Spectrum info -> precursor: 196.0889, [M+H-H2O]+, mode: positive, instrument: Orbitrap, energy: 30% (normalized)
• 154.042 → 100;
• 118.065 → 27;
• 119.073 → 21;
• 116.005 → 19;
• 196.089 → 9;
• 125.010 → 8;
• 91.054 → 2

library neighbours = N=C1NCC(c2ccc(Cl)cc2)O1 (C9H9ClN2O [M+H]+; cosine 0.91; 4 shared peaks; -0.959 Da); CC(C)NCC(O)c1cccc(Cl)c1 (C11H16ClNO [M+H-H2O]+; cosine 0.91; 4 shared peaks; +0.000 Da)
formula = C11H16ClNO
neutral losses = C3H6 (propene) to 154.042
class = Halobenzenes
groups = alcohol; secondary amine; benzene ring; aryl chloride
smiles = CC(C)NCC(O)c1ccccc1Cl
name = Clorprenaline
